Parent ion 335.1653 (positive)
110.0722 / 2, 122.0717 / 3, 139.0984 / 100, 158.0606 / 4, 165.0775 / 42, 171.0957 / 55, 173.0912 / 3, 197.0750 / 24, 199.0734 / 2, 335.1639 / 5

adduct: [M+H]+
candidate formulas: C15H22N6OS (+1.3 ppm), C9H25Cl2FN8 (+5.1 ppm), C10H22F4N6S (+5.2 ppm); 43 CHNOPSFCl formulas within 10 ppm
formula: C15H22N6OS
smiles: CCCc1nc(NC(=O)NCc2nnc3n2CCC3)sc1CC
instrument: Bruker timsTOF Pro 2
collision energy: 20 eV
ccs: 186.0
